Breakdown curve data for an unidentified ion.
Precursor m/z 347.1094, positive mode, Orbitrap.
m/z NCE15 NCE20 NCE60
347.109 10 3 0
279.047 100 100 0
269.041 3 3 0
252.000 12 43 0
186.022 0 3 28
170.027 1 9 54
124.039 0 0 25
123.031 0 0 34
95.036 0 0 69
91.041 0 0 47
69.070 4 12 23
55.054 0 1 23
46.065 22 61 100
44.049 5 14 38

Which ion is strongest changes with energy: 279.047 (C9H15N2O4S2+) at the low end, 46.065 (C2H8N+) at the high end.
ADDUCT	[M+H]+
FRAGMENTS	279.047 C9H15N2O4S2+, 170.027 C7H8NO2S+, 69.070 C5H9+, 55.054 C4H7+, 46.065 C2H8N+, 44.049 C2H6N+
FORMULA	C14H22N2O4S2
SMILES	S(C)(=O)(=O)c1ccc(NCC2CCC2)c(S(=O)(=O)N(C)C)c1
